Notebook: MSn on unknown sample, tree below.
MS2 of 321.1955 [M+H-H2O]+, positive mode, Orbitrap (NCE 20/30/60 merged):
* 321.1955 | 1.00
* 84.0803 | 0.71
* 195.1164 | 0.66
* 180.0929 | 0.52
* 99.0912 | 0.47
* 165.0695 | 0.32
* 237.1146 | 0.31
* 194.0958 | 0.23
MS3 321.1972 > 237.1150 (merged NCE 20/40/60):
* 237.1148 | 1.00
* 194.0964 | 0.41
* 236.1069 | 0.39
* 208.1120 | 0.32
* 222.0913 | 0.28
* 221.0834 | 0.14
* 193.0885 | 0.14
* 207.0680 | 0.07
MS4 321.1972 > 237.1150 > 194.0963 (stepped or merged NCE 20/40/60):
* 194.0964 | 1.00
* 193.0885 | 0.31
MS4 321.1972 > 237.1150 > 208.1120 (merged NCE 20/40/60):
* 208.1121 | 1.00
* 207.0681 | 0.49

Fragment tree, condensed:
C21H25N2O+ -(C5H10N)-> C16H15NO+ -(C2H3O)-> C14H12N+
C21H25N2O+ -(C5H10N)-> C16H15NO+ -(CHO)-> C15H14N+
formula	C21H26N2O2
class	Benzene and substituted derivatives / Diphenylmethanes
smiles	Cc1cccc(C(O)(C(=O)NN2CCCCC2)c2cccc(C)c2)c1
